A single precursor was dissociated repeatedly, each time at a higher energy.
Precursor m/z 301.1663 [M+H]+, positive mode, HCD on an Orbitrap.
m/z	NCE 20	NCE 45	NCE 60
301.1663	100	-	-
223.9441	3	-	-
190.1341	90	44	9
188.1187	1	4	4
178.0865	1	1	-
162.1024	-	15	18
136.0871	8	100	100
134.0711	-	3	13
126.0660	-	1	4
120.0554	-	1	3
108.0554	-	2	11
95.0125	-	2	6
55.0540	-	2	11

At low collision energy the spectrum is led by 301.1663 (C16H21N4O2+); at high energy, 136.0871 (C7H10N3+) takes over.
Key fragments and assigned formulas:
190.1341 C11H16N3+, 162.1024 C9H12N3+, 136.0871 C7H10N3+, 134.0711 C7H8N3+, 108.0554 C5H6N3+, 55.0540 C4H7+
Suggest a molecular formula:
C16H20N4O2
Write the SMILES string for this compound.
O=C(NC1CCN(c2cc(C3CC3)[nH]n2)CC1)c1ccco1
